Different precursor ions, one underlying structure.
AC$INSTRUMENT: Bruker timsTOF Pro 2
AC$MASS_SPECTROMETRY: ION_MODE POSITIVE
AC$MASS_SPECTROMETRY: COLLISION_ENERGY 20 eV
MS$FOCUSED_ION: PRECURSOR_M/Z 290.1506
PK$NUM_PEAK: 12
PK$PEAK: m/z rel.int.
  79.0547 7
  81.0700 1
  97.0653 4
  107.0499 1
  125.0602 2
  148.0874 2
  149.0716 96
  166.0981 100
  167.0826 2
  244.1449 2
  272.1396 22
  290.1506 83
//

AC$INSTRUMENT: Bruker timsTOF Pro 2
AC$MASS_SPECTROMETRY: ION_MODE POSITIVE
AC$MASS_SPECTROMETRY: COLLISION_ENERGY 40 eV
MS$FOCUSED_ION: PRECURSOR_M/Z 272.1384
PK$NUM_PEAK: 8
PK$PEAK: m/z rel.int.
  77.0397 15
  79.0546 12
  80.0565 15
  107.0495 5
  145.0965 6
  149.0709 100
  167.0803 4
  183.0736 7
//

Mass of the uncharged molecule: 289.1433 from 290.1506 as [M+H]+, 289.1417 from 272.1384 as [M+H-H2O]+.
- Give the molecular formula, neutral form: C15H19N3O3
- Annotate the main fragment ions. from the [M+H-H2O]+ precursor, 149.0709 C8H9N2O+, 107.0495 C7H7O+, 79.0546 C6H7+, 77.0397 C6H5+
- Connectivity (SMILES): O=C(NC1CC(C(=O)O)C2CC12)c1cc2n(n1)CCCC2
